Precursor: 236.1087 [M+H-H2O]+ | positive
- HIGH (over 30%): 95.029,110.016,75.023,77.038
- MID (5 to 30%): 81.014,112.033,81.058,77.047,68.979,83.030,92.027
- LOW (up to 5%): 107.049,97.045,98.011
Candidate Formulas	C13H16FNO3 (+2.2 ppm), C11H18F3NS (+3.1 ppm), C7H17FN5O2P (+6.3 ppm), C8H19N3O4S (+9.3 ppm); 15 CHNOPSFCl formulas within 10 ppm
Formula	C13H16FNO3
Diagnostic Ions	77.038 = phenyl
Smiles	COc1ccc(C(=O)NC2CC(C)(O)C2)cc1F
Instrument	Bruker timsTOF Pro 2
Collision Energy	60 eV
Ccs	150.5
